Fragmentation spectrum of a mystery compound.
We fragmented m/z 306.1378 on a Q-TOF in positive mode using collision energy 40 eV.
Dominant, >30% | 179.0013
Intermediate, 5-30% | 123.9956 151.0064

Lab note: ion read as [M+H]+, so M = 306.1378 - 1.0073 = 305.1305 Da.
Formula: C16H20ClN3O, +3.4 ppm, RDBE 8 (one of 29 candidates at 10 ppm).
How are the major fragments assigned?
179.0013 C8H4ClN2O+, loss of C8H17N
151.0064 C7H4ClN2+, loss of C9H17NO
Give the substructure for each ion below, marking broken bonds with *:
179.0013 *C(=O)c1cc2cc(Cl)ccn2n1
151.0064 *c1cc2cc(Cl)ccn2n1
It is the C16H20ClN3O compound drawn as CCCC1(CNC(=O)c2cc3cc(Cl)ccn3n2)CCC1.
